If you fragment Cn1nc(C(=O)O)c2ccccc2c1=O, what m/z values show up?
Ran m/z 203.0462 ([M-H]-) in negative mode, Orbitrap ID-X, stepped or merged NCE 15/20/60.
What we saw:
tall | 102.0346, 159.0562 [C9H7N2O-]
medium | 146.0245
